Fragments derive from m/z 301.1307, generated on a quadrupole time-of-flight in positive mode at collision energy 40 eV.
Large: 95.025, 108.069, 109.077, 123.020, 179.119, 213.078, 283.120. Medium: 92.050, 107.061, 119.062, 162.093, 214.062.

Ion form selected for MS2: [M+H]+. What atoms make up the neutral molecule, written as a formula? C15H16N4O3. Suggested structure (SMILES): CC(C)C(=O)Nc1ccc(NC(=O)c2ccc(=O)[nH]n2)cc1.
